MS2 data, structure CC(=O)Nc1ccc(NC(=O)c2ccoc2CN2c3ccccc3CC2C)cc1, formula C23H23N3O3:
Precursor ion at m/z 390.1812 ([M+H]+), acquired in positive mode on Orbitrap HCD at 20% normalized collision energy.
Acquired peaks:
390.1815 (100), 257.0920 (186), 240.1018 (999), 222.0915 (23), 151.0863 (55), 133.0881 (41), 132.0804 (116), 121.0647 (23)
